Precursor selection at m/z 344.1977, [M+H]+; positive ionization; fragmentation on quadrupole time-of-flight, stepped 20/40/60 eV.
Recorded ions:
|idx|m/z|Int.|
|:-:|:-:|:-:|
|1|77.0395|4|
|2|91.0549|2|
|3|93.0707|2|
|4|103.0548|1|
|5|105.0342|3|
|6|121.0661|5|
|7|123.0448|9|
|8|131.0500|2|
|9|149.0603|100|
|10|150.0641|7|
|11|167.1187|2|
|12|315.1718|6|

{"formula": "C19H25N3O3", "smiles": "CCn1nccc1C1OCCC1CNCc1ccc2c(c1)OCCO2"}
